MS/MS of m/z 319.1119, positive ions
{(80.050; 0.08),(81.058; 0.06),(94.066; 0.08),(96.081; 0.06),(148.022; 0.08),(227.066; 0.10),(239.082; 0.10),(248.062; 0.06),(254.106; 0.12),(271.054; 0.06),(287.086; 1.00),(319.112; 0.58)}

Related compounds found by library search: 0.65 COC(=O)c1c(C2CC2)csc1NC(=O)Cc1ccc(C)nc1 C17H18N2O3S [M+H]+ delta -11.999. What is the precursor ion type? [M+H]+. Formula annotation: C16H18N2O3S. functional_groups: carboxylic acid; methoxy; thiophene; pyrimidine. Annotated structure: COCc1csc(C=Cc2ncc(C(=O)O)c(C(C)C)n2)c1. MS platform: Bruker timsTOF Pro 2. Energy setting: 20/40/60 eV combined. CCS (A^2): 185.1.
